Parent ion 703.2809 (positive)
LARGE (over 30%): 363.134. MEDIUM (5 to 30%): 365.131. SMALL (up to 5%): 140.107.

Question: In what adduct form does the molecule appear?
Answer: [2M+Na]+
Question: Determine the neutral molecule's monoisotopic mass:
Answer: 340.1457
Question: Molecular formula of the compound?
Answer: C16H24N2O4S
Question: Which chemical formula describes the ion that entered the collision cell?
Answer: C32H48N4NaO8S2+
Question: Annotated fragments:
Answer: 140.107 C8H14NO+
Question: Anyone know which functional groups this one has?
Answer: alcohol, tertiary amine, sulfonamide, benzene ring, piperidine, pyrrolidine
Question: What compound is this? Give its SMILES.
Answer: CN(C)S(=O)(=O)c1ccc(OCCN2CC3C(CO)C3C2)cc1
Question: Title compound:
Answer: 4-{2-[(1R,5S,6R)-6-(hydroxymethyl)-3-azabicyclo[3.1.0]hexan-3-yl]ethoxy}-N,N-dimethylbenzene-1-sulfonamide
Question: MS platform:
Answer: Bruker timsTOF Pro 2
Question: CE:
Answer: 20/40/60 eV combined
Question: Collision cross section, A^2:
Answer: 255.7
